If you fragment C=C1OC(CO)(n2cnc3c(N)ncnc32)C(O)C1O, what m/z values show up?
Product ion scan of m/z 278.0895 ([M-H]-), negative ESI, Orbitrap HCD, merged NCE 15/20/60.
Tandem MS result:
SMALL PEAKS, <5% | 278.0884 [C11H12N5O4-],92.0254
MID-SIZE PEAKS, 5-30% | 107.0364
BIG PEAKS, >30% | 134.0467 [C5H4N5-]
